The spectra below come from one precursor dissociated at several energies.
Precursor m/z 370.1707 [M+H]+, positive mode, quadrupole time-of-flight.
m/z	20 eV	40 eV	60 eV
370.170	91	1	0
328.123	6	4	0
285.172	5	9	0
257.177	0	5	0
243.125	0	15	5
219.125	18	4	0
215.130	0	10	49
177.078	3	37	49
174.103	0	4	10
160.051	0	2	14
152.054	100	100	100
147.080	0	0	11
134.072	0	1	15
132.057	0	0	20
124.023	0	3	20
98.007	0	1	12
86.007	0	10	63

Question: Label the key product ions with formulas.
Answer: 243.125 C13H15N4O+, 219.125 C11H15N4O+, 215.130 C12H15N4+, 177.078 C8H9N4O+, 160.051 C8H6N3O+, 152.054 C8H10NS+, 134.072 C7H8N3+, 132.057 C7H6N3+
Question: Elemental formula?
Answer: C19H23N5OS
Question: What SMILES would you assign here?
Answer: Cc1cc(C(=O)NC2(c3nccs3)CCCC2)c2cnn(C(C)C)c2n1
